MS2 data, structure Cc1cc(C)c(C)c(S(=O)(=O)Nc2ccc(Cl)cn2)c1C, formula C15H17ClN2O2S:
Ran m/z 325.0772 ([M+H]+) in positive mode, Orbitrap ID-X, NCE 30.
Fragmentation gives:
119.0852:4[C9H11+] 127.0053:17[C5H4ClN2+] 128.0132:18 133.1008:100[C10H13+] 134.1086:89[C10H14+] 135.1165:3[C10H15+] 141.0210:6 151.1113:22 161.1069:8 174.9724:3[C5H4ClN2OS+] 190.9673:16[C5H4ClN2O2S+] 258.0917:5 259.0995:5 261.1151:29 325.0774:15[C15H18ClN2O2S+]
